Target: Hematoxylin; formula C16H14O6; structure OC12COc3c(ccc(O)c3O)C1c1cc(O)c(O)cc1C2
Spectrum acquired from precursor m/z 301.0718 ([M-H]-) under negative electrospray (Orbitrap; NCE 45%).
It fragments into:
109.029:46 123.045:40 125.024:34 135.045:33 137.024:100 151.040:49 161.024:26 163.040:39 164.011:48 179.035:84 257.045:27 301.070:31
